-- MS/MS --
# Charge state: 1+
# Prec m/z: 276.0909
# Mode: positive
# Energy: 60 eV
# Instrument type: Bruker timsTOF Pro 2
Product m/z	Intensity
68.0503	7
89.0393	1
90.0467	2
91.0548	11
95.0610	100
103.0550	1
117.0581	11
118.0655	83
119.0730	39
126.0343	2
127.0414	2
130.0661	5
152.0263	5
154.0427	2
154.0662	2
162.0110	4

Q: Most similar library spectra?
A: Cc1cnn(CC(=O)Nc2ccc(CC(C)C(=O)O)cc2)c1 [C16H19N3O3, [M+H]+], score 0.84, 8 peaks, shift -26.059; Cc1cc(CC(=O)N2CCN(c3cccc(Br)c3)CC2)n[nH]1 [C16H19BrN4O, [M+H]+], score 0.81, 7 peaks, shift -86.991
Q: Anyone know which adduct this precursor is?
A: [M+H]+
Q: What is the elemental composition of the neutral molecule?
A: C14H14ClN3O
Q: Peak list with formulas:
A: 152.0263 C8H7ClN+, 130.0661 C9H8N+, 119.0730 C8H9N+, 118.0655 C8H8N+, 117.0581 C8H7N+, 95.0610 C5H7N2+, 91.0548 C7H7+, 68.0503 C4H6N+
Q: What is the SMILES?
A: Cn1cc(CC(=O)N2CCc3c(Cl)cccc32)cn1
